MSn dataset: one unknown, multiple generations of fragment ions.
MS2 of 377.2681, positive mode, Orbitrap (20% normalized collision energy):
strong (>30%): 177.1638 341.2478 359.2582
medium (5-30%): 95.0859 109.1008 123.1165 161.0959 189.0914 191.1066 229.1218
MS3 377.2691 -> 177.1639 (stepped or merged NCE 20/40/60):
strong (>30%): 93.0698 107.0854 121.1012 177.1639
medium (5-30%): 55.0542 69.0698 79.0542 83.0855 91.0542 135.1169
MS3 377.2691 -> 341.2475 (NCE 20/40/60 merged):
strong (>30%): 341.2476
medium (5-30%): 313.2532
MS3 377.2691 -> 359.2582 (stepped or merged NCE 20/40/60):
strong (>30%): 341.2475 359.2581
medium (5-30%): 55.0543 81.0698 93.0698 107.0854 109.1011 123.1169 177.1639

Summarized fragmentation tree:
C23H37O4+ -(C10H16O4)-> C13H21+
C23H37O4+ -(H4O2)-> C23H33O2+
C23H37O4+ -(H2O)-> C23H35O3+
adduct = [M+H-2H2O]+
formula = C23H40O6
smiles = C(C(C)=CC(C)CC(CO)CC(C)CC(C)C(C)O)=C(CC(C)C(=O)O)C(=O)O
name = (2Z)-2-[(E)-11-hydroxy-6-(hydroxymethyl)-2,4,8,10-tetramethyldodec-2-enylidene]-4-methylpentanedioic acid
